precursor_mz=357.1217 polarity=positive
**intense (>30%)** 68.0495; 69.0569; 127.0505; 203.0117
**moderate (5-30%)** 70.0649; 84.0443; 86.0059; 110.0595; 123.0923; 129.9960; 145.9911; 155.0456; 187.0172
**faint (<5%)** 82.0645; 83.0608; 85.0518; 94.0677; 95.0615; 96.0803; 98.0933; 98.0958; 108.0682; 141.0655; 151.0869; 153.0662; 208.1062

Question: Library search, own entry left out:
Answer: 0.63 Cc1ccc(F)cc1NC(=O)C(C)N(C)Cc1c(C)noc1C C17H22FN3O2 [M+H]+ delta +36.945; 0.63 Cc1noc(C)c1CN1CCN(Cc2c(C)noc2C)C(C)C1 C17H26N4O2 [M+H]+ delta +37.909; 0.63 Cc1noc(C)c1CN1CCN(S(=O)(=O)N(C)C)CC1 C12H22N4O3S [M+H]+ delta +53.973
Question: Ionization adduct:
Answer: [M+H]+
Question: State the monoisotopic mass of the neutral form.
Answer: 356.1154
Question: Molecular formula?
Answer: C14H20N4O5S
Question: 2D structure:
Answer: Cn1cc(S(=O)(=O)N2CCCC2C(=O)NC2CC2)c(=O)n(C)c1=O
Question: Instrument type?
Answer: Bruker timsTOF Pro 2
Question: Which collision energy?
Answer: 60 eV
Question: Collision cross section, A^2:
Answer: 179.2
